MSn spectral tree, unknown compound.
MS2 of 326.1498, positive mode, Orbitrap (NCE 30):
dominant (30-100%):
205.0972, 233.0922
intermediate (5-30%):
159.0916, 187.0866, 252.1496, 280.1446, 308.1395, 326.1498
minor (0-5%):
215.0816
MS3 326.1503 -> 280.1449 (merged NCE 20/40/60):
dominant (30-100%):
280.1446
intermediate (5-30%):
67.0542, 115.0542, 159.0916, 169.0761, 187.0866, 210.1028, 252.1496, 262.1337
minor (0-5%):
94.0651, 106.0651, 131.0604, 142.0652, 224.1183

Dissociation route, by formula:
C18H20N3O3+ -(CH2O2)-> C17H18N3O+
1. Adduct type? [M+H]+
2. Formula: C18H19N3O3
3. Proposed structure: O=C(O)c1cccc(N2CCCC(C(=O)Nc3ccccc3)C2)n1
